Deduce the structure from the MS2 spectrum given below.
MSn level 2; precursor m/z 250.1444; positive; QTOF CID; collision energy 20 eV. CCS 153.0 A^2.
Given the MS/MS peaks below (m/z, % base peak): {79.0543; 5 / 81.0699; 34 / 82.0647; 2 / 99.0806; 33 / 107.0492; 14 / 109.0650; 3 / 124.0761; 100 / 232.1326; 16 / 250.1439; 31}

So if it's [M+H-H2O]+, the molecule itself is 250.1444 + 17.0033 = 267.1477 Da.
Candidate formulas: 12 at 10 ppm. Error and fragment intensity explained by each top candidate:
C7H21N7O2S -0.2 ppm, 85%
C14H21NO4 +2.4 ppm, 100%
C8H22N5O3P +6.2 ppm, 93%
C7H18FN7O3 +8.1 ppm, 93%
C14H21NO4 (+2.4 ppm, RDBE 5) gives the best fit to the product ions.
Fragment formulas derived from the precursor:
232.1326 C14H18NO2+, loss of water (H2O)
124.0761 C7H10NO+, loss of C7H10O2
109.0650 C7H9O+, loss of C7H11NO2
107.0492 C7H7O+, loss of C7H13NO2
99.0806 C6H11O+, loss of C8H9NO2
81.0699 C6H9+, loss of C8H11NO3
79.0543 C6H7+, loss of C8H13NO3
Product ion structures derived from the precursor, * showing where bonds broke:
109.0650 *C(=O)C1CC1C1CC1*
107.0492 *C(=O)C1CC1C1CC1*
99.0806 *C1CCC(CC)O1
81.0699 *C1CC1C1CC1*
Solution: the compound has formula C14H21NO4 and SMILES C1(NC(=O)C2CCC(CC)O2)CC1C1CC1C(=O)O.
